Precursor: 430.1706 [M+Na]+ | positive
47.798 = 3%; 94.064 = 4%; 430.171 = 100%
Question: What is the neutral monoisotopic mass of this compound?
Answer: 407.1821
Question: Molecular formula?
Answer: C21H24F3N3O2
Question: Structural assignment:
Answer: Cn1nc(CN(C(=O)c2ccc(OC(F)(F)F)cc2)C2CCCC2)cc1C1CC1
Question: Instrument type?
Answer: Orbitrap ID-X
Question: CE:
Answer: NCE 20%
